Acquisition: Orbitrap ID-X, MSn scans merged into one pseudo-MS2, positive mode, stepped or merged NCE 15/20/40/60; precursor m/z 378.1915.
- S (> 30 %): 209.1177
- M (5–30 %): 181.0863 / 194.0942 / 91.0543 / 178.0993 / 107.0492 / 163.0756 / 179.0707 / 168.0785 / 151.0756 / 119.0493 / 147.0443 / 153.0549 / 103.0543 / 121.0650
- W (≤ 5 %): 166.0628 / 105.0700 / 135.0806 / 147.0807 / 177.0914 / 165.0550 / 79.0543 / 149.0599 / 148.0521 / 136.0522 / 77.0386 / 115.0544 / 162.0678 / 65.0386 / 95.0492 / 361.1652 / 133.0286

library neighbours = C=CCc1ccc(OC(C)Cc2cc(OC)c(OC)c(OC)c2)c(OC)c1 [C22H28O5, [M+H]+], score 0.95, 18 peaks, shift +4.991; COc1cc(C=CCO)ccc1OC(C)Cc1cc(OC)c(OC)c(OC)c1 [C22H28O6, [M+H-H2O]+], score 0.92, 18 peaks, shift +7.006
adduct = [M+NH4]+
formula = C20H24O6
fragments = 209.1177 C12H17O3+, 194.0942 C11H14O3+, 181.0863 C10H13O3+, 179.0707 C10H11O3+, 178.0993 C11H14O2+, 163.0756 C10H11O2+, 107.0492 C7H7O+, 91.0543 C7H7+
class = Phenylpropanes
smiles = COc1cc(C=O)ccc1OC(C)Cc1cc(OC)c(OC)c(OC)c1
